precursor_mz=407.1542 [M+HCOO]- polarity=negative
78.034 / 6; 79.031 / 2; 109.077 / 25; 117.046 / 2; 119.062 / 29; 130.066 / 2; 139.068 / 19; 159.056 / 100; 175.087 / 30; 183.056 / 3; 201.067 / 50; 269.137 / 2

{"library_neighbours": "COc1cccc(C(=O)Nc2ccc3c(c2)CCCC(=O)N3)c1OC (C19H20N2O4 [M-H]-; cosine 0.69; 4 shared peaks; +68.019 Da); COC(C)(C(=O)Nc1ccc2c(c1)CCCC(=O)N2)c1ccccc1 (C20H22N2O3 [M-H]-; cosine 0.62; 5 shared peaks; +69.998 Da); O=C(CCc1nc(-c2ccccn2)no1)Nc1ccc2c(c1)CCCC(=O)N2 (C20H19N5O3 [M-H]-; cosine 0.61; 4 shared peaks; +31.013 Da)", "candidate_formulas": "C18H20F2N4O2 (+1.6 ppm), C11H28FN4O4PS (+1.9 ppm), C17H30O4S2 (-7.1 ppm), C24H18N4 (+7.9 ppm); 79 CHNOPSFCl formulas within 10 ppm", "formula": "C18H20F2N4O2", "fragments": "201.067 C11H9N2O2-, 183.056 C11H7N2O-, 175.087 C10H11N2O-, 159.056 C9H7N2O-, 139.068 C7H8FN2-, 119.062 C7H7N2-, 109.077 C6H9N2-, 78.034 C5H4N-", "smiles": "Cc1nn(C(F)F)c(C)c1CC(=O)Nc1ccc2c(c1)CCCC(=O)N2", "instrument": "Bruker timsTOF Pro 2", "collision_energy": "60 eV", "ccs": "278.4"}
